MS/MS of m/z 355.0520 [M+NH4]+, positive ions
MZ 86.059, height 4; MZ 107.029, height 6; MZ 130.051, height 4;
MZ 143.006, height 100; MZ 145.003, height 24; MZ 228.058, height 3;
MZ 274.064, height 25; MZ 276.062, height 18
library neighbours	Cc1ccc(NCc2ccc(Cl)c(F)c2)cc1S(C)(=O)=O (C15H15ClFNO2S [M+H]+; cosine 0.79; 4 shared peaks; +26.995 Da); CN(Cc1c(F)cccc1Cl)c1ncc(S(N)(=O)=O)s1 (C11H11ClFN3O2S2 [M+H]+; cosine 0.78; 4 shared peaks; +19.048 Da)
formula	C12H13ClFNO5S
smiles	O=C(O)C1COCCN1S(=O)(=O)Cc1c(F)cccc1Cl
instrument	Bruker timsTOF Pro 2
collision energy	stepped 20/40/60 eV
ccs	171.5
